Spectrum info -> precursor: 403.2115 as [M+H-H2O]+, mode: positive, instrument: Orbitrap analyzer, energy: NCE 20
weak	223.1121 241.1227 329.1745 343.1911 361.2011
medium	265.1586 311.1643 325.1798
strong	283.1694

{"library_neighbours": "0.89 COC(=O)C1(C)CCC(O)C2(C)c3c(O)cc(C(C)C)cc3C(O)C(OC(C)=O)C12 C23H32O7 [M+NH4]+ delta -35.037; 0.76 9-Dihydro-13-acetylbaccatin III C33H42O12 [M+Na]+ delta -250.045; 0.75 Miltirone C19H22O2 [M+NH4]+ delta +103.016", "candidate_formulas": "C23H32O7 (0.0 ppm), C17H33FN6OS2 (+1.6 ppm), C24H33FO3S (+3.2 ppm); 52 CHNOPSFCl formulas within 5 ppm", "formula": "C23H32O7", "fragments": "325.1798 C21H25O3+; 283.1694 C19H23O2+; 265.1586 C19H21O+", "class": "Diterpenoids", "smiles": "c1c(C(C)C)c(O)cc2c1C(O)C(OC(C)=O)C1C(C)(C(=O)OC)CCC(O)C21C"}
